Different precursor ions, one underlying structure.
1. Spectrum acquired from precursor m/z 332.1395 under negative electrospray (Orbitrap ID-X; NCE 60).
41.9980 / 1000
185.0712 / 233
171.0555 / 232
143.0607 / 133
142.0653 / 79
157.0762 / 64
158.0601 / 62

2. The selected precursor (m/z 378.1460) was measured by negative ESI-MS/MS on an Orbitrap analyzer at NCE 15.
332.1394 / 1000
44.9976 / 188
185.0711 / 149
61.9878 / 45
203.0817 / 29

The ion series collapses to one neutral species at 333.1468 from 332.1395 as [M-H]-; 333.1478 from 378.1460 as [M+HCOO]-.
What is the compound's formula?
C20H19N3O2
Main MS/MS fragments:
from the [M+HCOO]- precursor, 332.1394 C20H18N3O2-
Structure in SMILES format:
CC(NC(=O)Cn1cnc(-c2ccccc2)cc1=O)c1ccccc1
